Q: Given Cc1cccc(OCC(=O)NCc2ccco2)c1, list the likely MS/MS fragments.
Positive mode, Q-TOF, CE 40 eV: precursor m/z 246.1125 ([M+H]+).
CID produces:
81.034 ... 1000 (C5H5O+)
91.055 ... 364 (C7H7+)
93.070 ... 82 (C7H9+)
121.065 ... 81 (C8H9O+)
77.039 ... 28 (C6H5+)
